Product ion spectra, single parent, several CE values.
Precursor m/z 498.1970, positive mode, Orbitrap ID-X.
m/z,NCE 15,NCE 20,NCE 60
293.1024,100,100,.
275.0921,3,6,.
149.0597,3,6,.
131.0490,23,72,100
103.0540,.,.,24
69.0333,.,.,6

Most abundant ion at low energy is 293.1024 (C15H17O6+); at high energy it is 131.0490 (C9H7O+).
1. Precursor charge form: [M+NH4]+
2. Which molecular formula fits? C23H28O11
3. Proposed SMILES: COC(=O)C1=CC(O)C(O)C(OC2OC(CO)C(O)C(O)C2OC(=O)C=Cc2ccccc2)C1
